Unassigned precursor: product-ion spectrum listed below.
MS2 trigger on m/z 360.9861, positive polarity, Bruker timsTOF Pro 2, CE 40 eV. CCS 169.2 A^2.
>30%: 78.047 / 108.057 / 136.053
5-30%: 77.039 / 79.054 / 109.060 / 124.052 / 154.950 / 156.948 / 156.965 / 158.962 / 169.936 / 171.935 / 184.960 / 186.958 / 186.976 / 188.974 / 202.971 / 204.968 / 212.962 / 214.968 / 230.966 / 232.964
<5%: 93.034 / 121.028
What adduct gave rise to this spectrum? [M+H]+
Write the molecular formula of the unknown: C12H13BrN2O4S
Notes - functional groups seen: methoxy; benzene ring; imidazole; aryl bromide
In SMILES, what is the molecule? COc1cc(S(=O)(=O)n2ccnc2C)c(OC)cc1Br
Q: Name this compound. 1-(4-bromo-2,5-dimethoxybenzenesulfonyl)-2-methyl-1H-imidazole
